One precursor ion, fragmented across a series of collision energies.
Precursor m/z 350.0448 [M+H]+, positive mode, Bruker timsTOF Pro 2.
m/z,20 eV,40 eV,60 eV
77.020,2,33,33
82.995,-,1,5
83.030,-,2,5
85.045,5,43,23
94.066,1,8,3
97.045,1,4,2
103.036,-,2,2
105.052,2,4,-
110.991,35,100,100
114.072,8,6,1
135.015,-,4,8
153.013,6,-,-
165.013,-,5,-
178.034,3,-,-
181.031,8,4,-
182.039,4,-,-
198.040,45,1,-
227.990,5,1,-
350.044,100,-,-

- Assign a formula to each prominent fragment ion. 85.045 C5H6F+, 77.020 C3H3F2+
- Formula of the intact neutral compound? C12H13F2N3O3S2
- 2D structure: FC1(F)CC1CCS(=O)(=O)NCc1noc(-c2cccs2)n1
- Name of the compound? 2-(2,2-difluorocyclopropyl)-N-{[5-(thiophen-2-yl)-1,2,4-oxadiazol-3-yl]methyl}ethane-1-sulfonamide
